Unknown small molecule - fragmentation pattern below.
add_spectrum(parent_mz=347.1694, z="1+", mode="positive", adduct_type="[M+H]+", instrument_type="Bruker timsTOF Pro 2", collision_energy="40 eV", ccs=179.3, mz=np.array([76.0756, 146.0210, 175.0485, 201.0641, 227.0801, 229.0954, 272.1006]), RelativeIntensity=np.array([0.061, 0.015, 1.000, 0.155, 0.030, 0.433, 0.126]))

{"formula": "C15H21F3N4O2", "smiles": "c1(N2CCC(NC(=O)NC(C)CO)CC2)ccc(C(F)(F)F)cn1"}
